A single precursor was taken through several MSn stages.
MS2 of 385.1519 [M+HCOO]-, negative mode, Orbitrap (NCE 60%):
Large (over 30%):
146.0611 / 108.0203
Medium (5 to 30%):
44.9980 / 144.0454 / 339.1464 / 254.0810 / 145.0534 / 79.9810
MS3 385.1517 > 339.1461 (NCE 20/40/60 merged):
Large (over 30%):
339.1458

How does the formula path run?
C19H21N4O5- -(CH2O2)-> C18H19N4O3-
- Based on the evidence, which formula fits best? C18H20N4O3
- Structure, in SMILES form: O=C1CCc2cc(C(=O)Nc3cnn(CC4CCCO4)c3)ccc2N1
